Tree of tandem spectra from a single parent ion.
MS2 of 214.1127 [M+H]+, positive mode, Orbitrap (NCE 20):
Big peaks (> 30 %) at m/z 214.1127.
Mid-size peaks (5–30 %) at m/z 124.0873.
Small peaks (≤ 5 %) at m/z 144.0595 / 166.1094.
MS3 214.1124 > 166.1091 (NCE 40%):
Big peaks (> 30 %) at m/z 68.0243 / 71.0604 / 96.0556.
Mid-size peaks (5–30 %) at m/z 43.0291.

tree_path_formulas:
C8H16N5S+ -(CH4S)-> C7H12N5+
Give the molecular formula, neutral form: C8H15N5S. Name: Simetryn. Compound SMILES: CCNc1nc(NCC)nc(SC)n1.
